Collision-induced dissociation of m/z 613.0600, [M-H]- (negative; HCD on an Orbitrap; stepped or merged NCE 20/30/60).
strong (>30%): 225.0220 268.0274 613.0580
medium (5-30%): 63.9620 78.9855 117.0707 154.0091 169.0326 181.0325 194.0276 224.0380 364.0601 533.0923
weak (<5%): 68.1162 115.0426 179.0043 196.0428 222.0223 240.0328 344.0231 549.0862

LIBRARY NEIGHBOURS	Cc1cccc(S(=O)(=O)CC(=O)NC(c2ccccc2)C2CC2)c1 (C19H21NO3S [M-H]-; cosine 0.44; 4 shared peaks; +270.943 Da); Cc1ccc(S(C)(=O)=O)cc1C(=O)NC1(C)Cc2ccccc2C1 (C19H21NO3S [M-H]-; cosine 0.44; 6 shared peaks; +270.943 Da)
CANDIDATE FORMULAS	C23H16ClF5N8O3S (-0.3 ppm), C29H24Cl2N2O7S (-1.4 ppm), C28H22Cl2FN4O5P (-2.6 ppm); 578 CHNOPSFCl formulas within 5 ppm
FORMULA	C29H24Cl2N2O7S
PRECURSOR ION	C29H23Cl2N2O7S-
FRAGMENTS	533.0923 C28H22ClN2O5S-; 224.0380 C10H10NO3S-; 222.0223 C10H8NO3S-; 194.0276 C9H8NO2S-; 181.0325 C9H9O2S-; 169.0326 C8H9O2S-; 78.9855 CH3O2S-; 63.9620 O2S-
CLASS	Amino acids, peptides, and analogues
GROUPS	carboxylic acid; amide; sulfone; benzene ring; furan; aryl chloride
SMILES	CS(=O)(=O)c1cccc(CC(NC(=O)c2c(Cl)cc3c(c2Cl)CCN(C(=O)c2ccc4ccoc4c2)C3)C(=O)O)c1
NAME	Lifitegrast
